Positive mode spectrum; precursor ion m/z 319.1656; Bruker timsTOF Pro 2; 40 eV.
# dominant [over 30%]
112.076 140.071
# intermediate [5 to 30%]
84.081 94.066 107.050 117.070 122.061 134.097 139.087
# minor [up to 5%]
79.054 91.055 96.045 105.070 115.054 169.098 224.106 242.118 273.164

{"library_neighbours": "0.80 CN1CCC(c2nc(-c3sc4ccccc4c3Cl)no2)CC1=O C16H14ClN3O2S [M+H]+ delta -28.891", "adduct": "[M+H]+", "candidate_formulas": "C17H22N2O4 (+1.2 ppm), C15H24F2N2OS (+1.8 ppm), C10H19F5N6 (-2.6 ppm), C14H26ClF3O2 (+3.1 ppm), C12H22F4N2O3 (+5.2 ppm); 33 CHNOPSFCl formulas within 10 ppm", "formula": "C17H22N2O4", "precursor_ion": "C17H23N2O4+", "smiles": "CN1CCC(C(=O)NCC(C)(C(=O)O)c2ccccc2)CC1=O"}
